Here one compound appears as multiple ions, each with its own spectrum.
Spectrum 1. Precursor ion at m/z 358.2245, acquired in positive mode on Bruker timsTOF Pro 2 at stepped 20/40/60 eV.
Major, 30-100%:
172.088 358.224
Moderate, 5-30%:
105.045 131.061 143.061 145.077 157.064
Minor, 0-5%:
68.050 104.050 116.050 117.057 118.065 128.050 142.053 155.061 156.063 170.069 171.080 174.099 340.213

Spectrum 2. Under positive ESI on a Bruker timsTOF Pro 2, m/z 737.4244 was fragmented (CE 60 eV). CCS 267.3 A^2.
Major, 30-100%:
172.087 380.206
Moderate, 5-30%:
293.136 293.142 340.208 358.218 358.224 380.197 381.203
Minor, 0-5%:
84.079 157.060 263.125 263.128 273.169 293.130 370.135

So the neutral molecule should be 357.2172 from 358.2245 as [M+H]+; 357.2176 from 737.4244 as [2M+Na]+.
Empirical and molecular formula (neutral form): C19H27N5O2
Propose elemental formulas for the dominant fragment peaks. from the [M+H]+ precursor, 172.088 C10H10N3+, 145.077 C9H9N2+, 143.061 C9H7N2+, 131.061 C8H7N2+, 105.045 C6H5N2+
Resolved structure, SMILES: CN(C)C(=O)CC1(O)CCCN(Cc2cn(C)nc2-c2cccnc2)C1
Name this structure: 2-(3-hydroxy-1-{[1-methyl-3-(pyridin-3-yl)-1H-pyrazol-4-yl]methyl}piperidin-3-yl)-N,N-dimethylacetamide
